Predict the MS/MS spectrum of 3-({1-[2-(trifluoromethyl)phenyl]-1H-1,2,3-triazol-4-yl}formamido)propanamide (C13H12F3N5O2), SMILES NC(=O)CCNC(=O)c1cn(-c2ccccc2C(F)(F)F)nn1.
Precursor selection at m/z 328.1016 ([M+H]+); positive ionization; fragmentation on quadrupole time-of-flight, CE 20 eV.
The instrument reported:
72.0445 5
89.0710 5
129.0652 5
166.0457 5
186.0657 3
192.0265 15
209.0523 3
212.0325 100
213.0645 19
241.0582 6
255.0755 2
269.0635 11
283.0711 3
311.0754 19
328.1012 3
